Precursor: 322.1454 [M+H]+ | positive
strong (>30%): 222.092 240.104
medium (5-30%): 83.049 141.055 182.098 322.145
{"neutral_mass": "321.1376", "formula": "C17H20FNO4", "smiles": "O=C(OCC(=O)N1CCOC(c2ccc(F)cc2)C1)C1CCC1", "name": "2-[2-(4-fluorophenyl)morpholin-4-yl]-2-oxoethyl cyclobutanecarboxylate", "instrument": "Bruker timsTOF Pro 2", "collision_energy": "20 eV", "ccs": "179.0"}
